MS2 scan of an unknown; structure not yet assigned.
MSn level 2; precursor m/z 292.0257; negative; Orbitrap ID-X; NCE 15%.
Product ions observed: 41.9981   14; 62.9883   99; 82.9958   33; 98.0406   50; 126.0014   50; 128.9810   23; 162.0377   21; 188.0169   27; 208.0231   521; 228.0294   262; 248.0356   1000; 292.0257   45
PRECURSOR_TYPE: [M-H]-
MolecularFormula: C11H10F3NO3S
Predicted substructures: carboxylic acid; amide; pyrrolidine; thiophene; trifluoromethyl
What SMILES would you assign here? O=C(c1cccs1)N1CCC(C(=O)O)(C(F)(F)F)C1
